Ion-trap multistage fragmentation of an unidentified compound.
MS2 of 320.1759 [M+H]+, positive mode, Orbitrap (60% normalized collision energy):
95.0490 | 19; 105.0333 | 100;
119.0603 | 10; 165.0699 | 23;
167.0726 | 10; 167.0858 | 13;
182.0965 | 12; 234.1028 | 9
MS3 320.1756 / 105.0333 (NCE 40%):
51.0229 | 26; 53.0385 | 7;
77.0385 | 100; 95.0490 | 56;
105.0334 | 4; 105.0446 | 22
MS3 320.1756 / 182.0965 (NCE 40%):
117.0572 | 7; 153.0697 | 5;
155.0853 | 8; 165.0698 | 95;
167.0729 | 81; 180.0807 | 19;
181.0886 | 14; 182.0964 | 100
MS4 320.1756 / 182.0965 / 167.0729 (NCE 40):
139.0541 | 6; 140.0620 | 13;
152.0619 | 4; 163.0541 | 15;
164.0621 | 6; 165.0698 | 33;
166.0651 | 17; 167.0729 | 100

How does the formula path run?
C20H22N3O+, minus C13H17N3 gives C7H5O+
C20H22N3O+, minus C7H10N2O gives C13H12N+, minus CH3 gives C12H9N+
formula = C20H21N3O
smiles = O=C(NNC1=NC2(CCCC2)Cc2ccccc21)c1ccccc1
